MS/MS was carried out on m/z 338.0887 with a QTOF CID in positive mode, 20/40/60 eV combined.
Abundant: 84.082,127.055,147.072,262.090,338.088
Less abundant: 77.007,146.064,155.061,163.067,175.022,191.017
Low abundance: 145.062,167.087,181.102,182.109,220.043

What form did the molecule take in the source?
[M+H]+
Monoisotopic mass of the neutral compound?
337.0806
Assign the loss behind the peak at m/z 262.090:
C2H4OS
Best-fit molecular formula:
C16H19NO3S2
functional_groups:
sulfonamide, benzene ring
Assigned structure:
CC1(C)CN(S(=O)(=O)c2ccc3ccccc3c2)CCS1=O
